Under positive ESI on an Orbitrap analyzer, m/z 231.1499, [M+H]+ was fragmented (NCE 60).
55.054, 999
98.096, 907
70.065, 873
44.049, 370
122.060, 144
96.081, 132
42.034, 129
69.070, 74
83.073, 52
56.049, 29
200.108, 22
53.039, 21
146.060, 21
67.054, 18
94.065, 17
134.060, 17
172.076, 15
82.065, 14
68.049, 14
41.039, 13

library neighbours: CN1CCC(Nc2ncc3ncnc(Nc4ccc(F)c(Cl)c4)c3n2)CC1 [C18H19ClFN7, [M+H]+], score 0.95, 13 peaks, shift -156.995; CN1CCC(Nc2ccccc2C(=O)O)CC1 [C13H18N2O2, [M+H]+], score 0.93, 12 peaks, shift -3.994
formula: C14H18N2O
precursor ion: C14H19N2O+
class: Hydroxyindoles
smiles: CN1CCC(c2c[nH]c3ccc(O)cc23)CC1
